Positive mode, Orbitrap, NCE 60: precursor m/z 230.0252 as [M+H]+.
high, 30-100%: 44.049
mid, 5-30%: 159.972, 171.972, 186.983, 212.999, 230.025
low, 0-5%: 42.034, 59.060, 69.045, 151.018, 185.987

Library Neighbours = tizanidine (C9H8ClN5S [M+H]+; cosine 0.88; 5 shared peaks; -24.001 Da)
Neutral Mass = 229.0174
Formula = C9H9Cl2N3
Fragments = 212.999 C9H7Cl2N2+, 159.972 C6H4Cl2N+, 44.049 C2H6N+
Rdbe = 6
Class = Benzenoids > Benzene and substituted derivatives > Halobenzenes
Groups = aniline nitrogen, guanidine, benzene ring, aryl chloride
Smiles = Clc1cccc(Cl)c1NC1=NCCN1
Name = clonidine
